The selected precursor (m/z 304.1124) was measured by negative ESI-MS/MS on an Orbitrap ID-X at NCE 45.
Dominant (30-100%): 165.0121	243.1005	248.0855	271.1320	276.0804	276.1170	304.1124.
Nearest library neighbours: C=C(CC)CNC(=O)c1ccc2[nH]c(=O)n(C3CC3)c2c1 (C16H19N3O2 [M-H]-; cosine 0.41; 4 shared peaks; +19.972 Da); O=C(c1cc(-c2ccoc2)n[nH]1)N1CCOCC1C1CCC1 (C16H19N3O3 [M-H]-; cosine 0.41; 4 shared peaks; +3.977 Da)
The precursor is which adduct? [M-H]-
Candidate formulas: C15H19N3O2S (-0.4 ppm), C9H22Cl2FN5O (+3.7 ppm), C10H14F3N7O (-5.0 ppm); 22 CHNOPSFCl formulas within 5 ppm
Chemical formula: C15H19N3O2S
Best-matching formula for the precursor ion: C15H18N3O2S-
Give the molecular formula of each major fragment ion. 276.1170 C14H18N3OS-, 276.0804 C13H14N3O2S-, 271.1320 C15H17N3O2-, 243.1005 C13H13N3O2-, 165.0121 C7H5N2OS-
Connectivity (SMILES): CCC1(CNC(=O)c2cnc3c(c2)NC(=O)CS3)CCC1
